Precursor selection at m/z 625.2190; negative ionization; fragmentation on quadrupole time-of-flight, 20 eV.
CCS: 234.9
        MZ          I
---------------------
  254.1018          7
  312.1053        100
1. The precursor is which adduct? [2M-H]-
2. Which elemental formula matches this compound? C15H17F2NO4
3. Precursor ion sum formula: C30H33F4N2O8-
4. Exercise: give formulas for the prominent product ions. 312.1053 C15H16F2NO4-
